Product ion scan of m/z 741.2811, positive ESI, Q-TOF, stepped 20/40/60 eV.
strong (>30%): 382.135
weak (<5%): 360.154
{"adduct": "[2M+Na]+", "neutral_mass": "359.1457", "formula": "C16H20F3N3O3"}
